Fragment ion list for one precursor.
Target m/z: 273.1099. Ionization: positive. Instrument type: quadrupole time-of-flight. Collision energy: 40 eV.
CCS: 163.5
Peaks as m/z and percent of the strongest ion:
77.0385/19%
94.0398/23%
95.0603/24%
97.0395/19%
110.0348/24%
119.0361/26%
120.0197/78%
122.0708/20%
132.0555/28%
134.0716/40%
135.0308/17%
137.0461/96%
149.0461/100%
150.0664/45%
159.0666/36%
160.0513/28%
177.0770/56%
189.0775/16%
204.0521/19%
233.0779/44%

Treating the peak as [M+H]+ leaves a neutral of 273.1099 - 1.0073 = 272.1026 Da.
10 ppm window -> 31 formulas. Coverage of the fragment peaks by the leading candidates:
C12H12N6O2 +1.7 ppm, 94%
C9H13FN6O3 -2.5 ppm, 81%
C12H20N2OS2 +3.4 ppm, 52%
C10H17N4O3P -4.4 ppm, 75%
C7H13ClN10 +4.8 ppm, 76%
Best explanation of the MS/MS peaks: C12H12N6O2 (+1.7 ppm, RDBE 10).
Formulas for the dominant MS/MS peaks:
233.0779 C9H9N6O2+, loss of C3H4
177.0770 C8H9N4O+, loss of C4H4N2O
160.0513 C8H6N3O+, loss of C4H7N3O
159.0666 C8H7N4+, loss of C4H6N2O2
149.0461 C6H5N4O+, loss of C6H8N2O
137.0461 C5H5N4O+, loss of C7H8N2O
120.0197 C5H2N3O+, loss of C7H11N3O
119.0361 C5H3N4+, loss of C7H10N2O2
97.0395 C4H5N2O+, loss of C8H8N4O
Likely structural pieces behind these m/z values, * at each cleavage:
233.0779 *n1ncc2c(=O)n(Cc3noc(C)n3)cnc21
177.0770 *n1cnc2c(cnn2C2CC2)c1=O
149.0461 *Cn1cnc2c(cnn2*)c1=O
137.0461 *n1cnc2c(cnn2*)c1=O
Identified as Cc1nc(Cn2cnc3c(cnn3C3CC3)c2=O)no1 (molecular formula C12H12N6O2).
